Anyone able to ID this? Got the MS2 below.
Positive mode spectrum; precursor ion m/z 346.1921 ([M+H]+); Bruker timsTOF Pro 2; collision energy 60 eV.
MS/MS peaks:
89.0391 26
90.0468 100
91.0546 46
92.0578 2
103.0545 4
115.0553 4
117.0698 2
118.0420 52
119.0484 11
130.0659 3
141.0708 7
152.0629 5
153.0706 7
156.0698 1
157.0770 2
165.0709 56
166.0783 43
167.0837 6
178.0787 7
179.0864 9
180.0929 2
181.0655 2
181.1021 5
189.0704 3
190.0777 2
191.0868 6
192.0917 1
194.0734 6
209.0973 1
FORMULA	C22H23N3O
SMILES	O=C(c1cccc(Cn2ccnc2)c1)N1CCCC1Cc1ccccc1
